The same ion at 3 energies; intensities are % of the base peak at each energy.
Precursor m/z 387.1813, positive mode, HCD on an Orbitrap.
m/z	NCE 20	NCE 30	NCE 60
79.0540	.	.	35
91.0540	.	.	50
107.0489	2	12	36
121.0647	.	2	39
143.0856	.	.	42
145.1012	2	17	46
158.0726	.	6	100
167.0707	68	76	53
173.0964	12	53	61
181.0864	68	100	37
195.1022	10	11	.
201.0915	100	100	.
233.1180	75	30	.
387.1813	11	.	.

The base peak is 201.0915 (C13H13O2+) when the collision energy is low and 158.0726 (C11H10O+) when it is high.
Q: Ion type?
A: [M+H-H2O]+
Q: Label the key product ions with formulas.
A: 233.1180 C14H17O3+, 201.0915 C13H13O2+, 195.1022 C11H15O3+, 181.0864 C10H13O3+, 173.0964 C12H13O+, 167.0707 C9H11O3+, 158.0726 C11H10O+, 145.1012 C11H13+
Q: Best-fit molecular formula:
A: C22H28O7
Q: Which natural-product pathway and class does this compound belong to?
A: Shikimates and Phenylpropanoids / Lignans
Q: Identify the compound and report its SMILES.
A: COc1cc(C2OC(c3cc(OC)c(O)c(OC)c3)C(C)C2C)cc(OC)c1O
Q: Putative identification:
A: Fragransin B2
